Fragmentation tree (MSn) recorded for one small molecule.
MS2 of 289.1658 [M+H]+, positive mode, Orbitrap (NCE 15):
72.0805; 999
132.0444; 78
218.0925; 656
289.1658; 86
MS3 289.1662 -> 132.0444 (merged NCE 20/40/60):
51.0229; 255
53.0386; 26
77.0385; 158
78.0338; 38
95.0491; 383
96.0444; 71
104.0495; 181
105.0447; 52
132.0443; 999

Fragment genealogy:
C15H21N4O2+ -(C7H15N3O)-> C8H6NO+
{"formula": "C15H20N4O2", "smiles": "N1(C(=O)Nc2ccccc2CN2CCNC2=O)CCCC1"}
